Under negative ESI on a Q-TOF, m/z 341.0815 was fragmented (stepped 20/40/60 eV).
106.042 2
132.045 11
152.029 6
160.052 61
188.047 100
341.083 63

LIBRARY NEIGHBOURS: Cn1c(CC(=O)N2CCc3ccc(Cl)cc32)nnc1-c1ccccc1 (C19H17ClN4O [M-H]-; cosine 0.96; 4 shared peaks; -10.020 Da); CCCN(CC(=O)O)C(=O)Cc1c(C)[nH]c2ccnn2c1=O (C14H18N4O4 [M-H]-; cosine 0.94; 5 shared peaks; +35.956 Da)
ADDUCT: [M-H]-
FORMULA: C17H15ClN4O2
PRECURSOR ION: C17H14ClN4O2-
GROUPS: amide, benzene ring, pyrazole, pyrimidine, aryl chloride
SMILES: Cc1[nH]c2ccnn2c(=O)c1CC(=O)N1CCc2ccc(Cl)cc21
